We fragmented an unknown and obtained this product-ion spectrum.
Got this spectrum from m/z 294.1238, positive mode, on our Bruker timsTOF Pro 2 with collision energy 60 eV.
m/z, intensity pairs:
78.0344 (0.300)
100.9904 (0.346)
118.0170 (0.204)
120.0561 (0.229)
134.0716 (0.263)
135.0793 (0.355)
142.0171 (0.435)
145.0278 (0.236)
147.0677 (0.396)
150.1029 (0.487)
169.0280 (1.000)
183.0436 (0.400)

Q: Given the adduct [M+H]+, what is the neutral mass? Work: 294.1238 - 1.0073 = 293.1165 Da.
Even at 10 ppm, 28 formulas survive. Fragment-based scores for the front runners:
C8H17FN7O2P 0.0 ppm, 100%
C17H15N3O2 +0.3 ppm, 93%
C12H16ClN7 +3.2 ppm, 100%
C10H12FN9O +5.6 ppm, 93%
Candidate C12H16ClN7 preferred (+3.2 ppm, RDBE 8); candidates such as C8H17FN7O2P achieve the same coverage only with more heteroatom kinds.
Top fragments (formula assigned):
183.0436 C7H8ClN4+, loss of C5H9N3
169.0280 C6H6ClN4+, loss of C6H11N3
150.1029 C8H12N3+, loss of C4H5ClN4
142.0171 C5H5ClN3+, loss of C7H12N4
135.0793 C7H9N3+, loss of C5H8ClN4
Give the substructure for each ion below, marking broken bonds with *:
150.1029 *C1CCc2nc(CC)nn2C1
135.0793 *Cc1nc2n(n1)CC(*)CC2
Best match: 5-chloro-N4-{2-ethyl-5H,6H,7H,8H-[1,2,4]triazolo[1,5-a]pyridin-6-yl}pyrimidine-4,6-diamine (C12H16ClN7), SMILES CCc1nc2n(n1)CC(Nc1ncnc(N)c1Cl)CC2
